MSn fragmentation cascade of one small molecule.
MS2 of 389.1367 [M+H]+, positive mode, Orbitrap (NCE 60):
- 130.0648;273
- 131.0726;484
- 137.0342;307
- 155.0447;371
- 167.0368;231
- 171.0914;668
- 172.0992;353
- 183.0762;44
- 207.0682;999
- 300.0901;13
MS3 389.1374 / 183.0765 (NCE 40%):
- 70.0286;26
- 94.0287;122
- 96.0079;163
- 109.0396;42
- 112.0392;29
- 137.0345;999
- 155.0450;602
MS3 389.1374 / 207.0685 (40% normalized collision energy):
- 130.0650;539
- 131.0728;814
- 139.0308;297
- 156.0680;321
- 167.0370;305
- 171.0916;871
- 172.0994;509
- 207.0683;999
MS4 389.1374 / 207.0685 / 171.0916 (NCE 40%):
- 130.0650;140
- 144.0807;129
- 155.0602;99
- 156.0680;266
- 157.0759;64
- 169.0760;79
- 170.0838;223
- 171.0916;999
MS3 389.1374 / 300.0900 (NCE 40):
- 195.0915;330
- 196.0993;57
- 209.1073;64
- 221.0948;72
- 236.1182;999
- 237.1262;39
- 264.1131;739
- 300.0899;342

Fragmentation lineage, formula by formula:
C19H22ClN4O3+, minus C11H11ClN2 gives C8H11N2O3+
C19H22ClN4O3+, minus C8H10N2O3 gives C11H12ClN2+, minus ClH gives C11H11N2+
C19H22ClN4O3+, minus C3H7NO2 gives C16H15ClN3O+
formula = C19H21ClN4O3
smiles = CCOC(=O)C1=C(C)NC(=O)NC1c1c(C)nn(-c2ccc(C)cc2)c1Cl
